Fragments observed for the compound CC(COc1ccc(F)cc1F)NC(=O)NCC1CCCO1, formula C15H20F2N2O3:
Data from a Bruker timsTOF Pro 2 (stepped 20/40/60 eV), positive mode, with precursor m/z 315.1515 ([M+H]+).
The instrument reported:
67.0543,7% [C5H7+] 84.0811,7% [C5H10N+] 85.0649,34% [C5H9O+] 101.0198,6% [C5H3F2+] 102.0917,100% [C5H12NO+] 129.0150,10% [C6H3F2O+] 143.0305,3% [C7H5F2O+] 171.0618,4% [C9H9F2O+] 188.0885,12% [C9H12F2NO+] 315.1530,6% [C15H21F2N2O3+]
